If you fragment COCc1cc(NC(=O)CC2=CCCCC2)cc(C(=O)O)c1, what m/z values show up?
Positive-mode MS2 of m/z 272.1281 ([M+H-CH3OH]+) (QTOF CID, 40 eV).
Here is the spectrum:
77.0393 <71> C6H5+; 79.0548 <61> C6H7+;
93.0706 <23> C7H9+; 95.0862 <100> C7H11+;
104.0498 <21> C7H6N+; 107.0503 <33> C7H7O+;
135.0443 <100> C8H7O2+; 150.0554 <89> C8H8NO2+
